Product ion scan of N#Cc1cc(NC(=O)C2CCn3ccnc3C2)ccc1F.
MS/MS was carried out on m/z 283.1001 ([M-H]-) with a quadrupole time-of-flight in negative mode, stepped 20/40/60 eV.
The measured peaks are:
strong (>30%): 135.037 [C7H4FN2-] 283.101 [C15H12FN4O-]
medium (5-30%): 108.025 [C6H3FN-] 147.057 [C8H7N2O-]
